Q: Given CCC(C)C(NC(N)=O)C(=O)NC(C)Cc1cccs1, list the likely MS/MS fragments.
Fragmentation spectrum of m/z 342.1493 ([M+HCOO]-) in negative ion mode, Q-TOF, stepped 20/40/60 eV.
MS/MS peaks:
strong (>30%): 253.1381 [C13H21N2OS-]
medium (5-30%): 97.0117 [C5H5S-] 155.1190 [C8H15N2O-] 296.1442 [C14H22N3O2S-]
weak (<5%): 96.0040 [C5H4S-] 129.1027 [C6H13N2O-]
